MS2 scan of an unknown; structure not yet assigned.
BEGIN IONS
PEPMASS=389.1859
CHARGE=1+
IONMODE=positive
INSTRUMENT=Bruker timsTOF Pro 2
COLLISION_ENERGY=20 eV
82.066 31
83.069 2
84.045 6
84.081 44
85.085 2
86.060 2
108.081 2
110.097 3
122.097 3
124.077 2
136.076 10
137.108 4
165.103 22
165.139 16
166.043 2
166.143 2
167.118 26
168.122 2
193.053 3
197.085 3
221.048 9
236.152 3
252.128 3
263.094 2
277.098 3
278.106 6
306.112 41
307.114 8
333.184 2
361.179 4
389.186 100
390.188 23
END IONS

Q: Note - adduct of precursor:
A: [M+H]+
Q: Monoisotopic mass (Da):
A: 388.1778
Q: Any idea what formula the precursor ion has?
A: C19H26ClN6O+
Q: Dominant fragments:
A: 306.112 C14H17ClN5O+, 221.048 C11H10ClN2O+, 84.081 C5H10N+, 84.045 C4H6NO+, 82.066 C5H8N+
Q: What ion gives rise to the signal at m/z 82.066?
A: C5H8N+
Q: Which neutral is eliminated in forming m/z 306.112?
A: C5H9N
Q: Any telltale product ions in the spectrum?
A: 84.081 = tetrahydropyridinium (piperidine type)
Q: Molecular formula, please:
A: C19H25ClN6O
Q: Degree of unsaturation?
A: 10
Q: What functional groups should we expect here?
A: amide; secondary amine; aniline nitrogen; benzene ring; piperidine; piperazine; aryl chloride
Q: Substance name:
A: 1-(4-chlorophenyl)-4-[5-methyl-1-(piperidin-4-yl)-1H-1,2,3-triazole-4-carbonyl]piperazine
Q: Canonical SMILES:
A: Cc1c(C(=O)N2CCN(c3ccc(Cl)cc3)CC2)nnn1C1CCNCC1
